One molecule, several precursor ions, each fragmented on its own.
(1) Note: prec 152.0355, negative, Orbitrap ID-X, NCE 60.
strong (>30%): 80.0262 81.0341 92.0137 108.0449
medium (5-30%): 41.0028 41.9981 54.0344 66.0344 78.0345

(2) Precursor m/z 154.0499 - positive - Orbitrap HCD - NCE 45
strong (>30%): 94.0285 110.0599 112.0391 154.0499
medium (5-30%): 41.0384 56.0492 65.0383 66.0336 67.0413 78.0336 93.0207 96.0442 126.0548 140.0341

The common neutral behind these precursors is 153.0428 from 152.0355 as [M-H]-; 153.0426 from 154.0499 as [M+H]+.
Question: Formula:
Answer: C7H7NO3
Question: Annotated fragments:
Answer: from the [M-H]- precursor, 108.0449 C6H6NO-; 92.0137 C5H2NO-; 78.0345 C5H4N-; 66.0344 C4H4N-; 41.9981 CNO-
Question: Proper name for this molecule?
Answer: 1-Methyl-6-oxo-1,6-dihydropyridine-2-carboxylic acid
Question: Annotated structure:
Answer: Cn1c(C(=O)O)cccc1=O
